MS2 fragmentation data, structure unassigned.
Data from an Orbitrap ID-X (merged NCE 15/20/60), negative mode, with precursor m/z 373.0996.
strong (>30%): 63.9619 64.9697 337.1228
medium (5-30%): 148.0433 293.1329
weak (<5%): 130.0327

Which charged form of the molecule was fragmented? [M+Cl]-. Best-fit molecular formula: C16H22N2O4S. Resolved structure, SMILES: O=C(O)C1CCCN(S(=O)(=O)N(Cc2ccccc2)C2CC2)C1.
